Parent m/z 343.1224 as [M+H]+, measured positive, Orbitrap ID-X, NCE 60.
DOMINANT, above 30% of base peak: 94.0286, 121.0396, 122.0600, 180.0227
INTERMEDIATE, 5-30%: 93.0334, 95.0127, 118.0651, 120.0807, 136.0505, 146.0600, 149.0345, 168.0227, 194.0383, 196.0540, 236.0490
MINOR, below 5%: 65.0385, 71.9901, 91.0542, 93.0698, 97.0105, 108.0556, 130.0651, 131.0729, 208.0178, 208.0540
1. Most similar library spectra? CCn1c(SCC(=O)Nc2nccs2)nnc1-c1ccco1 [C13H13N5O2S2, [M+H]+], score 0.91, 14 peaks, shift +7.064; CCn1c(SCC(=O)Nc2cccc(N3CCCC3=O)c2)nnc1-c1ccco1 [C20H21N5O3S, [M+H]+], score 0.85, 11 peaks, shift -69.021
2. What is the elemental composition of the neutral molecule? C17H18N4O2S
3. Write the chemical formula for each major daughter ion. 194.0383 C8H8N3OS+; 180.0227 C7H6N3OS+; 122.0600 C7H8NO+
4. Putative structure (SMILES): CCn1c(SCC(=O)Nc2ccccc2C)nnc1-c1ccco1
